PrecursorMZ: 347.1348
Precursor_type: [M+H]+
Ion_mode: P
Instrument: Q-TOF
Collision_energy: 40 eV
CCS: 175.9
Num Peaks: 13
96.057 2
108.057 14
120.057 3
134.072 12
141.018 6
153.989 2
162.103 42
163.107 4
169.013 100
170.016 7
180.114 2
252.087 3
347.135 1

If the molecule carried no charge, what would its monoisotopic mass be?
346.1264
Molecular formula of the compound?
C17H19FN4OS
Major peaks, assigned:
169.013 C8H6FOS+, 141.018 C7H6FS+
Rings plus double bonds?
10
Give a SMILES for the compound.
O=C(NC1CCCN(c2cccnn2)C1)c1c(F)cccc1SC
